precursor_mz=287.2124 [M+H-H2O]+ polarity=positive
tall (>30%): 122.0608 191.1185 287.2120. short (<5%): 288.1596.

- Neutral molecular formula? C18H28N2O2
- Contained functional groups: amide; alcohol; pyrrolidine
- Tentative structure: Cc1ccc(C(=O)N2CCCC2C2CCCCC2(C)O)n1C
- Name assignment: 2-[1-(1,5-dimethyl-1H-pyrrole-2-carbonyl)pyrrolidin-2-yl]-1-methylcyclohexan-1-ol
- Which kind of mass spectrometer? Bruker timsTOF Pro 2
- Energy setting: 20 eV
- Collision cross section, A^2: 166.7
